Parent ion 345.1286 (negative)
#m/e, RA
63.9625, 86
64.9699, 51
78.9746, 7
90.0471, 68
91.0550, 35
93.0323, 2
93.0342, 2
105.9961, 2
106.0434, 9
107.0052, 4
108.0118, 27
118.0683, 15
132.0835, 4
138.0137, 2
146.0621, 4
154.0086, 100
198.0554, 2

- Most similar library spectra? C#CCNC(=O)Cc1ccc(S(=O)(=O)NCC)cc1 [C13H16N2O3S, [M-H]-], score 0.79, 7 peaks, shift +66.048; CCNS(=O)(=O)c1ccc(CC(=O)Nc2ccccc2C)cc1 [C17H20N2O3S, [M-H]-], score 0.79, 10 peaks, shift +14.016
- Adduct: [M-H]-
- Formulas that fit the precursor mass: C18H22N2O3S (+2.2 ppm), C20H20F2O3 (-6.3 ppm), C10H19ClN10O2 (-6.4 ppm), C11H19FN8O2S (+6.7 ppm); 79 CHNOPSFCl formulas within 10 ppm
- Proposed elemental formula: C18H22N2O3S
- Major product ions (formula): 154.0086 C7H6O2S-, 91.0550 C7H7-, 90.0471 C7H6-, 64.9699 HO2S-, 63.9625 O2S-
- Write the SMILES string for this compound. O=C(Cc1ccc(S(=O)(=O)NCC)cc1)NCc1cccc(C)c1
- Instrument: Bruker timsTOF Pro 2
- Which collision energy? 60 eV
- Collision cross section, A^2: 184.7
